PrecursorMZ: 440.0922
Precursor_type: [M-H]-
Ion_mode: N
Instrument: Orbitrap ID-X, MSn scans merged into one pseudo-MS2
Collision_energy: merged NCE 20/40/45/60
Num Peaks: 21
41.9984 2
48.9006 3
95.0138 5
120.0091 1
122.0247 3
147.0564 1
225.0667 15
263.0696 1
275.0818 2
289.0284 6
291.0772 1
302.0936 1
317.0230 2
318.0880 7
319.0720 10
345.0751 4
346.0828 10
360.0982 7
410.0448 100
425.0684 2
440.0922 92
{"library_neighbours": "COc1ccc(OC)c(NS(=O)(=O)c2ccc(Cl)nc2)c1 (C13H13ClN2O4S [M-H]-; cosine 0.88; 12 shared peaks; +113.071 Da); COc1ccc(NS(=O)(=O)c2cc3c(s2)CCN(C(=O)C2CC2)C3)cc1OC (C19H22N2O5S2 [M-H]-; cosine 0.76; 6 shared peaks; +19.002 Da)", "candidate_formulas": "C21H19N3O6S (0.0 ppm), C14H24F4NO6PS (-0.8 ppm), C12H27ClF2N5O2PS2 (-1.3 ppm); 133 CHNOPSFCl formulas within 5 ppm", "formula": "C21H19N3O6S", "fragments": "410.0448 C19H12N3O6S-, 289.0284 C13H9N2O4S-, 225.0667 C13H9N2O2-", "smiles": "COc1ccc(OC)c(NS(=O)(=O)c2ccc3c(c2)C(=O)N(C)c2ncccc2O3)c1"}
